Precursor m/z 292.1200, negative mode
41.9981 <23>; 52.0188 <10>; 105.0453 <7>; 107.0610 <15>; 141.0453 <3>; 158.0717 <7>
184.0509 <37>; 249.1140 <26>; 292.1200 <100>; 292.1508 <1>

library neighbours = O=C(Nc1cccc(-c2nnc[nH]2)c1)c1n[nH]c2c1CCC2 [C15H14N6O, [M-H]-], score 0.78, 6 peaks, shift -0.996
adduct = [M-H]-
formula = C16H15N5O
fragments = 184.0509 C10H6N3O-; 107.0610 C6H7N2-; 41.9981 CNO-
diagnostic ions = 41.9981 = cyanate
smiles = [nH]1nccc1-c1cccc(NC(=O)c2n[nH]c3c2CCC3)c1
instrument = Orbitrap ID-X
collision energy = NCE 20/30/60 merged
